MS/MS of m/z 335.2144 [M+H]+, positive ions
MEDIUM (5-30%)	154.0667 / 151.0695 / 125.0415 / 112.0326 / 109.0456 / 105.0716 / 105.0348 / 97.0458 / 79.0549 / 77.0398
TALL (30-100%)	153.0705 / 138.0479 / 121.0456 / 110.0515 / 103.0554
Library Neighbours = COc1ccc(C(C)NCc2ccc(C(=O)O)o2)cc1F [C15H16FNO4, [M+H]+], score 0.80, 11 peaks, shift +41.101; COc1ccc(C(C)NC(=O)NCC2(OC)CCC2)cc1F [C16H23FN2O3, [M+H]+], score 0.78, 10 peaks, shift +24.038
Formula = C19H27FN2O2
Fragments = 153.0705 C9H10FO+, 138.0479 C8H7FO+, 121.0456 C8H6F+
Diagnostic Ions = 109.0456 = fluorobenzyl
Groups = amide, methoxy, secondary amine, benzene ring, pyrrolidine, aryl fluoride
Smiles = c1(OC)cc(C(C)NC2CCN(C(=O)C3CCCC3)C2)ccc1F
Instrument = Bruker timsTOF Pro 2
Collision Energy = 60 eV
